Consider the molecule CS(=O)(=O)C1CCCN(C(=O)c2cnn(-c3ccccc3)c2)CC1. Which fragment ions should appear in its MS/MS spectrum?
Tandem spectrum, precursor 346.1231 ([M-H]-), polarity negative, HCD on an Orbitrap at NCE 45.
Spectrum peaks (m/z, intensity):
121.0402:53[C6H5N2O-] 139.0583:58 148.0511:205[C7H6N3O-] 176.0460:999 178.0613:52 206.0565:152 316.1123:221[C16H18N3O2S-]
